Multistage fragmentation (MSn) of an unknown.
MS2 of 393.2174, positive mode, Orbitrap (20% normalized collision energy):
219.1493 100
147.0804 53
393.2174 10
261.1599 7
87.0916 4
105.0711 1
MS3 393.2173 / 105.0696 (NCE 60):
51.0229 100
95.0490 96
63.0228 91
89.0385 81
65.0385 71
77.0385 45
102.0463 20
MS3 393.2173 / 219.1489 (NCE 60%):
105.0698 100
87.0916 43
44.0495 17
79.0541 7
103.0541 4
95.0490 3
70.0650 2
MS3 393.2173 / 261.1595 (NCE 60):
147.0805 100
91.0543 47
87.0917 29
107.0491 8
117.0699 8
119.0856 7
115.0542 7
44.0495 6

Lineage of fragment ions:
C24H29N2O3+, minus C16H20N2O3 gives C8H9+
C24H29N2O3+, minus C11H10O2 gives C13H19N2O+
C24H29N2O3+, minus C9H8O gives C15H21N2O2+
Q: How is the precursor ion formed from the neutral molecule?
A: [M+H]+
Q: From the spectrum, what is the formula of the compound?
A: C24H28N2O3
Q: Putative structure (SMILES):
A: COc1cccc2c1C(C(=O)N1CCN(C(=O)Cc3ccccc3C)CC1)CC2
